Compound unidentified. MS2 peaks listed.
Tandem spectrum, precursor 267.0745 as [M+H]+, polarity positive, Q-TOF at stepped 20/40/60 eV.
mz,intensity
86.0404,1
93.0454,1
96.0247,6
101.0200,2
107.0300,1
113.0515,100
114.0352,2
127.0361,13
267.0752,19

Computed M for [M+H]+: 267.0745 - 1.0073 = 266.0672
Of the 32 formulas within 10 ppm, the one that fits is C13H9F3N2O (+2.0 ppm, RDBE 9).
Which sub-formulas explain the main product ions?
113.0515 C5H6FN2+, loss of C8H4F2O
96.0247 C5H3FN+, loss of C8H7F2NO
Substructure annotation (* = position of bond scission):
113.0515 *Nc1ccncc1F
96.0247 *c1ccncc1F
What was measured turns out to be O=C(Cc1ccc(F)c(F)c1)Nc1ccncc1F, i.e. C13H9F3N2O.
